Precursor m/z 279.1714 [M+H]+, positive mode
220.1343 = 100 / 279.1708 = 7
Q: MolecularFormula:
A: C15H22N2O3
Q: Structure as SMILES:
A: O=C(N)CC1CCCN1CCOc1ccc(OC)cc1
Q: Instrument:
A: Bruker timsTOF Pro 2
Q: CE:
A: 20 eV
